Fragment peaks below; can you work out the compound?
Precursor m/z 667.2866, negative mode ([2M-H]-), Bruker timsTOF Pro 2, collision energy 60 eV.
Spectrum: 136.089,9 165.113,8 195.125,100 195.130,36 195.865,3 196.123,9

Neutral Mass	334.1463
Precursor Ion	C32H43N8O4S2-
Formula	C16H22N4O2S
Smiles	CCCc1n[nH]c(C2CN(C(=O)CCc3ccsc3)CCO2)n1
